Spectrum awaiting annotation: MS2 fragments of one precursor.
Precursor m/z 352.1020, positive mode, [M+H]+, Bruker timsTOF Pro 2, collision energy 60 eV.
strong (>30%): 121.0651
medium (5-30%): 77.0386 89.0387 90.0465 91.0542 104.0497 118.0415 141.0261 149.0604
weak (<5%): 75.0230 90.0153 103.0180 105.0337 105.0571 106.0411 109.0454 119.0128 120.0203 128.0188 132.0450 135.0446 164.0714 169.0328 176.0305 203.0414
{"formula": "C15H12F3N5O2", "smiles": "COC(=O)c1ccc(CNc2ccc3nnc(C(F)(F)F)n3n2)cc1"}
